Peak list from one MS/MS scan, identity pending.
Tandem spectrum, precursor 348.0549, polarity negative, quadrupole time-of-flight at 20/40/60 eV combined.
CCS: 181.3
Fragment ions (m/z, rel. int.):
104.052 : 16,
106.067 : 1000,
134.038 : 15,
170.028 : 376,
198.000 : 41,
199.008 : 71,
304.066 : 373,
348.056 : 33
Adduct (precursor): [M-H]-
Monoisotopic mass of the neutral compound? 349.0620
Precursor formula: C16H14NO6S-
Peak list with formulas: 304.066 C15H14NO4S-; 199.008 C8H7O4S-; 170.028 C7H8NO2S-; 106.067 C7H8N-
What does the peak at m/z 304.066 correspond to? C15H14NO4S-
Precursor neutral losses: CO2 (carbon dioxide) to 304.066
Best-fit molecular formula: C16H15NO6S
Total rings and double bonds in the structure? 10
Groups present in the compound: carboxylic acid, aniline nitrogen, sulfonamide, benzene ring
Inferred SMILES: Cc1ccc(NS(=O)(=O)c2cc3c(c(C(=O)O)c2)OCCO3)cc1
